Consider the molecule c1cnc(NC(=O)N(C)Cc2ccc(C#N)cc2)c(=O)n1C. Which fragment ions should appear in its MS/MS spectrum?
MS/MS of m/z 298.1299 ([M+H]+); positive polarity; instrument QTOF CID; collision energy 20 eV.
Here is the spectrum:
Strong (over 30%):
152.0464	116.0504
Medium (5 to 30%):
298.1308	147.0925
Weak (up to 5%):
241.1084
Collision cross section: 172.1
